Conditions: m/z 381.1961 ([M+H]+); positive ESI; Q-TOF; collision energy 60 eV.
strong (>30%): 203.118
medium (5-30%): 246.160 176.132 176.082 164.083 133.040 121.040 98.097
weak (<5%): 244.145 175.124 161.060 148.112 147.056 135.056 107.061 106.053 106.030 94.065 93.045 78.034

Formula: C18H28N4O3S
Rdbe: 7
Smiles: C1CS(=O)(=O)CCN1CCNC(=O)c1ccc(N2CCCCCC2)nc1
Name: 6-(azepan-1-yl)-N-[2-(1,1-dioxo-1lambda6-thiomorpholin-4-yl)ethyl]pyridine-3-carboxamide
